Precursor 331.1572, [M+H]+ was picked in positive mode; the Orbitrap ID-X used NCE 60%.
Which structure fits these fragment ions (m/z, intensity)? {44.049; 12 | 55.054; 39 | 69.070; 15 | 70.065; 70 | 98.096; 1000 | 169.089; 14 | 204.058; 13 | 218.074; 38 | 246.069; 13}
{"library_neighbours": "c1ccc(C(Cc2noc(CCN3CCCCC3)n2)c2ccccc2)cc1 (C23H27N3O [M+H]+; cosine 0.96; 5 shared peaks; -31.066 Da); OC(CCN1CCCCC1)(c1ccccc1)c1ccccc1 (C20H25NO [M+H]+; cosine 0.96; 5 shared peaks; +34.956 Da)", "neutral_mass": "330.1499", "formula": "C19H23ClN2O", "class": "Pyrroles / Substituted pyrroles", "smiles": "Cc1cc(C(=O)CN2CCCCC2)c(C)n1-c1ccc(Cl)cc1"}
